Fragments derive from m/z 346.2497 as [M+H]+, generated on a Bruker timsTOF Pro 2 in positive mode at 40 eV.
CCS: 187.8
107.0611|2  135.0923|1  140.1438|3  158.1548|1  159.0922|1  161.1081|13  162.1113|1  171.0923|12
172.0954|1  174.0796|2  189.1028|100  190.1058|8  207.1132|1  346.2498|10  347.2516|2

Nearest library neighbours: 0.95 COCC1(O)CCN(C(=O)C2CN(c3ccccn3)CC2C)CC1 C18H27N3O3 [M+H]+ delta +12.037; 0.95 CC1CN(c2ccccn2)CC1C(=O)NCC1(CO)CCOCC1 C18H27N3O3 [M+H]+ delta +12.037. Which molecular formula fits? C20H31N3O2. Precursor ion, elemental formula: C20H32N3O2+. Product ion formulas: 189.1028 C11H13N2O+; 171.0923 C11H11N2+; 161.1081 C10H13N2+; 140.1438 C9H18N+. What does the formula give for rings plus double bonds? 7. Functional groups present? amide, alcohol, pyridine, piperidine, pyrrolidine. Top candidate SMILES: CC1CN(c2ccccn2)CC1C(=O)N1CCC(C(C)(C)C)C(O)C1.
